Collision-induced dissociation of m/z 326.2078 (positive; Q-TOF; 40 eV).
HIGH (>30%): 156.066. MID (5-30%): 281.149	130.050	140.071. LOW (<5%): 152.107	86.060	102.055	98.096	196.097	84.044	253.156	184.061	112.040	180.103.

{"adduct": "[M+H]+", "formula": "C16H27N3O4", "smiles": "CN(C)CCN(CC(=O)O)C(=O)C1CC(=O)N(C2CCCC2)C1"}
